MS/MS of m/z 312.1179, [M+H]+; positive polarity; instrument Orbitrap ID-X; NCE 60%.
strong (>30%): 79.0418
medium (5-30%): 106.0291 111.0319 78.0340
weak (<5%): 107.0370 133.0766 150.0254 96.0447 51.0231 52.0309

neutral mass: 311.1092
formula: C17H17N3OS
smiles: CCC1CCc2c(sc(NC(=O)c3ccncc3)c2C#N)C1
name: N-(3-cyano-6-ethyl-4,5,6,7-tetrahydro-1-benzothiophen-2-yl)pyridine-4-carboxamide
